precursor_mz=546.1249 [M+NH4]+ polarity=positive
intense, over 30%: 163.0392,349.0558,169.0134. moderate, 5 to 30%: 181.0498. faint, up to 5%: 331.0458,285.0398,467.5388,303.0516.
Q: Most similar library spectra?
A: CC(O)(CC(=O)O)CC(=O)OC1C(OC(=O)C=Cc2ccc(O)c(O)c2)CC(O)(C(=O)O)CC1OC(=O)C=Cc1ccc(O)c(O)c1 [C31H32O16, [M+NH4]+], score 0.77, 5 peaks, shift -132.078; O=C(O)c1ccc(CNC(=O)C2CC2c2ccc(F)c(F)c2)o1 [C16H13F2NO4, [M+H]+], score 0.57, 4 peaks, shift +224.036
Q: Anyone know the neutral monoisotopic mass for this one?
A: 528.0904
Q: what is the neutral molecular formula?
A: C25H20O13
Q: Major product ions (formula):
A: 349.0558 C16H13O9+; 181.0498 C9H9O4+; 169.0134 C7H5O5+; 163.0392 C9H7O3+
Q: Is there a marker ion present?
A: 163.0392 = caffeoyl acylium
Q: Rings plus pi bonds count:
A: 16
Q: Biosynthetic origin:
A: Shikimates and Phenylpropanoids; Phenylpropanoids (C6-C3)
Q: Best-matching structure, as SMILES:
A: O=C(C=Cc1ccc(O)c(O)c1)OC1C=C(C(=O)O)OC(C(=O)O)C1OC(=O)C=Cc1ccc(O)c(O)c1
Q: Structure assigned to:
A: (2S,3R,4R)-3,4-bis[[(E)-3-(3,4-dihydroxyphenyl)prop-2-enoyl]oxy]-3,4-dihydro-2H-pyran-2,6-dicarboxylic acid
Q: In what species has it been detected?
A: Ipomoea batatas
Q: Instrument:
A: Orbitrap ID-X
Q: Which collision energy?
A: NCE 20%
